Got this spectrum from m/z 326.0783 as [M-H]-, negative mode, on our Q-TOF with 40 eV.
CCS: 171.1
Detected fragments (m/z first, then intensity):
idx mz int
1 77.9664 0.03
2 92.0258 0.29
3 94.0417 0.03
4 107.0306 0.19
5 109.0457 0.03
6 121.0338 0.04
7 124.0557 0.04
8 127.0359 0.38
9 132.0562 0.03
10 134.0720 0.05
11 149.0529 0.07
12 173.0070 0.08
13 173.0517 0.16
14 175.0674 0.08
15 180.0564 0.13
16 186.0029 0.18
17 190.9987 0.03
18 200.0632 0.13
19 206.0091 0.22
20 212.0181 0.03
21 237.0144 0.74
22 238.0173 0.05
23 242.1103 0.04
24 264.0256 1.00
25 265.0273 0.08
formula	C14H15F2N3O2S
groups	sulfonamide, benzene ring, imidazole, aryl fluoride
smiles	c1(C)cc(S(=O)(=O)NC2CC(C)n3ccnc32)c(F)cc1F
